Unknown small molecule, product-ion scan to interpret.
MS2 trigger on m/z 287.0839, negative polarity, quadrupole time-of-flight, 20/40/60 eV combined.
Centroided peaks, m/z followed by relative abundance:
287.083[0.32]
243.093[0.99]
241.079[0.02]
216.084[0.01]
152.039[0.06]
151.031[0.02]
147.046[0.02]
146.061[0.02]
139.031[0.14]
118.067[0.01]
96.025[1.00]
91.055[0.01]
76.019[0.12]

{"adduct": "[M-H]-", "neutral_mass": "288.0910", "formula": "C15H13FN2O3", "groups": "carboxylic acid; amide; benzene ring; pyridine; aryl fluoride", "smiles": "O=C(NC(Cc1ccccc1)C(=O)O)c1cncc(F)c1"}
